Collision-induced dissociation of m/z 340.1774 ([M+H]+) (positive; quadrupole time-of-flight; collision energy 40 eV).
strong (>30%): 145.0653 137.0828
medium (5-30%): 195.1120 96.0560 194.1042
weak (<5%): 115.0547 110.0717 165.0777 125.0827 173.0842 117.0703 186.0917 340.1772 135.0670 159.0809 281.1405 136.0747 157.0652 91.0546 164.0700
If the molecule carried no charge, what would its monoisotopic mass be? 339.1695. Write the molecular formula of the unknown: C18H21N5O2. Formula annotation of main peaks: 194.1042 C8H12N5O+; 165.0777 C7H9N4O+; 145.0653 C10H9O+; 137.0828 C6H9N4+; 125.0827 C5H9N4+; 115.0547 C9H7+; 110.0717 C5H8N3+; 96.0560 C4H6N3+. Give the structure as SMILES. c12nnc(C)n1CC(C(=O)NC)N(Cc1c(C)oc3ccccc13)C2. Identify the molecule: N,3-dimethyl-7-[(2-methyl-1-benzofuran-3-yl)methyl]-5H,6H,7H,8H-[1,2,4]triazolo[4,3-a]pyrazine-6-carboxamide.
